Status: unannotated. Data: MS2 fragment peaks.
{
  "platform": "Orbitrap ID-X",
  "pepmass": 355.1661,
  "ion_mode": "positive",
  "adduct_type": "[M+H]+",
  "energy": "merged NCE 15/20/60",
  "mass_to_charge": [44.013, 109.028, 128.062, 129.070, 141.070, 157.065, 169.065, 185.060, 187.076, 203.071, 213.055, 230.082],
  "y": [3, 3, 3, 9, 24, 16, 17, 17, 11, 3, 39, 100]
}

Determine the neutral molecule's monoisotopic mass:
354.1580
Elemental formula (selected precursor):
C20H23N2O4+
Fragment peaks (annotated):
230.082 C13H12NO3+, 213.055 C13H9O3+, 187.076 C12H11O2+, 185.060 C12H9O2+, 169.065 C12H9O+, 157.065 C11H9O+, 141.070 C11H9+
m/z 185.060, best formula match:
C12H9O2+
Which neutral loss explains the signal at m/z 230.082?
C7H11NO
What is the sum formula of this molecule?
C20H22N2O4
How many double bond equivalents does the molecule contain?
11
Classification:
Benzene and substituted derivatives / Biphenyls and derivatives
Substructures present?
amide, phenol, carbamate, benzene ring
Structure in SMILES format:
NC(=O)c1cccc(-c2cc(OC(=O)NC3CCCCC3)ccc2O)c1
